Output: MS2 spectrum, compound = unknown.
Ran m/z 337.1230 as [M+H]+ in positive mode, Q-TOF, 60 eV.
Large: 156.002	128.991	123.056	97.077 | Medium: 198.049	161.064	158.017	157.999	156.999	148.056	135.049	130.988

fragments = 156.002 C7H4ClFN+, 123.056 C6H7N2O+, 97.077 C5H9N2+
formula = C16H18ClFN4O
rdbe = 9
groups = amide, aniline nitrogen, benzene ring, pyrrolidine, pyrazole, aryl fluoride, aryl chloride
smiles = Cc1cc(C(=O)NC2CCN(c3ccc(Cl)c(F)c3)C2)n(C)n1
